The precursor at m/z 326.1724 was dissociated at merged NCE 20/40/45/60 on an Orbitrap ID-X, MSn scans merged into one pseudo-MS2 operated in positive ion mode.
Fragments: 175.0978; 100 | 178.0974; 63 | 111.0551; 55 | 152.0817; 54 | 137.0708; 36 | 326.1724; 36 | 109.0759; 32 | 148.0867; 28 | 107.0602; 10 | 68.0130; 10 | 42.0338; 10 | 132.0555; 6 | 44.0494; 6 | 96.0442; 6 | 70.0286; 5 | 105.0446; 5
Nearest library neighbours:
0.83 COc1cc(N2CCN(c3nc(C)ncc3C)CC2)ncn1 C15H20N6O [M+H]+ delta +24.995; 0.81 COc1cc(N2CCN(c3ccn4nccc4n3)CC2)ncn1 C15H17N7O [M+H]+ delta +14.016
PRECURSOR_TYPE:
[M+H]+
Chemical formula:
C16H19N7O
Major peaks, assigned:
178.0974 C9H12N3O+; 175.0978 C9H11N4+; 152.0817 C7H10N3O+; 148.0867 C8H10N3+; 137.0708 C7H9N2O+; 132.0555 C7H6N3+; 111.0551 C5H7N2O+; 42.0338 C2H4N+
Candidate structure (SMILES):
COc1cc(N2CCN(c3ncnc4cc(C)[nH]c34)CC2)ncn1
